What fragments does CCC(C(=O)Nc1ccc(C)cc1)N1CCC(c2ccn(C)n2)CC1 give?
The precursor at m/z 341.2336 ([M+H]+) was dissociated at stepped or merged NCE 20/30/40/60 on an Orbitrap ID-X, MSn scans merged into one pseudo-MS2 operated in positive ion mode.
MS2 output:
70.065:5 94.065:8 95.060:15 98.096:8 135.092:53 206.165:100 217.134:6 341.234:7
